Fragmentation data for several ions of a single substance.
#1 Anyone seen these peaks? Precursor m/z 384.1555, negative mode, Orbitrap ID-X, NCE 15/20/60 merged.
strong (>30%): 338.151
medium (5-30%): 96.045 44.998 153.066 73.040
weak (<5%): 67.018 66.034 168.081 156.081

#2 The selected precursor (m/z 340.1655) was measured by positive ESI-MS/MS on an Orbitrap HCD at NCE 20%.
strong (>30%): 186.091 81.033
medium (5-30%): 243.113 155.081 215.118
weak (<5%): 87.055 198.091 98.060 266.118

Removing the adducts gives 339.1573 from 384.1555 as [M+HCOO]-; 339.1582 from 340.1655 as [M+H]+.
Give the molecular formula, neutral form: C19H21N3O3
Formula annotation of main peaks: from the [M+HCOO]- precursor, 338.151 C19H20N3O3-, 153.066 C7H9N2O2-, 96.045 C5H6NO-, 73.040 C2H5N2O-, 67.018 C4H3O-
Structure, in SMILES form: O=C(CCCc1c[nH]c2ccccc12)NCC(=O)NCc1ccco1
